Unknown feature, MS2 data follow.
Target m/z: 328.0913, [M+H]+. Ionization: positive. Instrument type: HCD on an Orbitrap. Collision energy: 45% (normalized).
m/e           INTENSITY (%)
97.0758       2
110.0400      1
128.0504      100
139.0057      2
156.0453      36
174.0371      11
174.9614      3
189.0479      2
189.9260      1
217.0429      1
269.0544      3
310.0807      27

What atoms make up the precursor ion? C17H15FN3OS+
Key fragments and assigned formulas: 310.0807 C17H13FN3S+; 174.0371 C10H8NS+
Annotation, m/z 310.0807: C17H13FN3S+
Neutral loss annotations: H2O (water) to 310.0807
What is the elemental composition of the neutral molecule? C17H14FN3OS
What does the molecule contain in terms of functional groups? amide, benzene ring, pyridine, thiazole, aryl fluoride
Compound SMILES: Cc1nc(-c2cccc(NC(=O)c3cc(C)c(F)cn3)c2)cs1
